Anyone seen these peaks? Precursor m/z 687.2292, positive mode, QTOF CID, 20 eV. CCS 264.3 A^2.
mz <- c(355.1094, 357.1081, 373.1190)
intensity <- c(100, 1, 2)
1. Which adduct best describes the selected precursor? [2M+Na]+
2. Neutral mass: 332.1195
3. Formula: C17H20N2O3S
4. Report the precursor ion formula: C34H40N4NaO6S2+
